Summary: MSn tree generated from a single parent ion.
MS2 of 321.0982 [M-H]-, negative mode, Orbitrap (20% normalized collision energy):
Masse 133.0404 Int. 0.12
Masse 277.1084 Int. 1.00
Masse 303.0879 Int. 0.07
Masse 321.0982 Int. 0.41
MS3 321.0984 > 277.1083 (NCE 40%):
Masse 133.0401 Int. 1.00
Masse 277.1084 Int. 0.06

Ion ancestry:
C17H13N4O3- -(CO2)-> C16H13N4O-
Formula	C17H14N4O3
Smiles	c1(O)cccc(Nc2nccc(Nc3ccccc3C(=O)O)n2)c1
Name	4-anilinopyrimidine 8c
